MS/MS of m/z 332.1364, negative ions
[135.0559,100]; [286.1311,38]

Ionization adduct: [M+HCOO]-
Formulas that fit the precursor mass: C14H17N5O2 (-0.1 ppm), C14H25NOS2 (+1.5 ppm), C8H23Cl2N7 (-3.5 ppm), C11H18FN5O3 (-4.1 ppm), C13H21NO6 (+4.6 ppm); 10 CHNOPSFCl formulas within 5 ppm
What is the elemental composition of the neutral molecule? C14H17N5O2
Give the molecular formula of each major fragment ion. 286.1311 C14H16N5O2-; 135.0559 C7H7N2O-
Enter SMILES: Cc1cc(CNC(=O)Nc2ccc(C(N)=O)cc2)n(C)n1
Instrument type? Orbitrap ID-X
Energy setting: NCE 20
